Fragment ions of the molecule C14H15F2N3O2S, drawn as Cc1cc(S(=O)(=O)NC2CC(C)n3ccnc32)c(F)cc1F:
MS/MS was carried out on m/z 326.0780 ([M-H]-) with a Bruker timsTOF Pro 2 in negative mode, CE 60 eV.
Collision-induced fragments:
> 30 %: 92.026 [C4H2N3-] 107.031 127.036 [C7H5F2-] 173.052 237.014
5–30 %: 77.966 [NO2S-] 172.044 180.056
CCS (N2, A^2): 171.1
